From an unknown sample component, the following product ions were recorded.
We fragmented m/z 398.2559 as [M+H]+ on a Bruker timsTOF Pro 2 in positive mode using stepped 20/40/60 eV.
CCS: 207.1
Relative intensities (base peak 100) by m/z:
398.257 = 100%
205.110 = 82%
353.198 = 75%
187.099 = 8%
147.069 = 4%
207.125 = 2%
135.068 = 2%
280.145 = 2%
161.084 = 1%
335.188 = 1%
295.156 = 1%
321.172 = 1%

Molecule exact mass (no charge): 397.2478
What's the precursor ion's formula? C22H32N5O2+
List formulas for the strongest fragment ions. 353.198 C20H25N4O2+, 205.110 C10H13N4O+, 187.099 C10H11N4+
Which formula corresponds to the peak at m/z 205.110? C10H13N4O+
From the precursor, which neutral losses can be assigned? C2H7N (dimethylamine or ethylamine) to 353.198
Which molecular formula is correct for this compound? C22H31N5O2
DBE: 10
Predicted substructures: alcohol, methoxy, tertiary amine, aniline nitrogen, benzene ring, pyrrolidine, pyrimidine
Which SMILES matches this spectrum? COCC1(c2ccccc2)CN(c2cc(N3CC(O)CC3CN(C)C)ncn2)C1
